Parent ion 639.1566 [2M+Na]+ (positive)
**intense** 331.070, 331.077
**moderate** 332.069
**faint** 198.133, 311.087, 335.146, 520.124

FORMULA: C14H16N2O4S
INSTRUMENT: Bruker timsTOF Pro 2
COLLISION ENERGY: 20 eV
CCS: 231.9
